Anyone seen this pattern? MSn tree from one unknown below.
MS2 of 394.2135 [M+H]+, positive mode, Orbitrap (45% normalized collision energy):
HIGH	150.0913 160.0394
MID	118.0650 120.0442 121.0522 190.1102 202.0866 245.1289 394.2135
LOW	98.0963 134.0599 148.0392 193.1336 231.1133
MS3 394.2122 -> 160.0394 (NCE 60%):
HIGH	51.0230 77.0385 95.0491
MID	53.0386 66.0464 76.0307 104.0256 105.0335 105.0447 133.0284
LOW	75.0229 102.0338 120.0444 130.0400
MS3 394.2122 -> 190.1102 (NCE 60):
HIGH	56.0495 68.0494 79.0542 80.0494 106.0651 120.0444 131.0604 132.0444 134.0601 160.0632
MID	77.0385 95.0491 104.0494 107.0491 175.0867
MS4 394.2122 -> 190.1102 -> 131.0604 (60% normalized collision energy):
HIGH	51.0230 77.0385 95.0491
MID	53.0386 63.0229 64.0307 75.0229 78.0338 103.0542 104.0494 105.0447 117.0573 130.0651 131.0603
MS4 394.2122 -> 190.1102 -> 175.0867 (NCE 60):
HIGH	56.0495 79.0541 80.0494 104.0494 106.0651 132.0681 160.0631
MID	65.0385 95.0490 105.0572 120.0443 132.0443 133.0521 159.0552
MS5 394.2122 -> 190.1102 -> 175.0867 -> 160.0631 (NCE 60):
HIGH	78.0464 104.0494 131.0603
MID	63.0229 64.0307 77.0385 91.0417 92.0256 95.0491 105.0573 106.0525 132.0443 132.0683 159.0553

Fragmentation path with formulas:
C23H28N3O3+ -(C14H22N2O)-> C9H6NO2+
C23H28N3O3+ -(C12H14NO2)-> C11H14N2O+ -(C3H7O)-> C8H7N2+
C23H28N3O3+ -(C12H14NO2)-> C11H14N2O+ -(CH3)-> C10H11N2O+ -(CH3)-> C9H8N2O+
formula: C23H27N3O3
smiles: COc1ccccc1N1CCN(CCCCN2C(=O)c3ccccc3C2=O)CC1
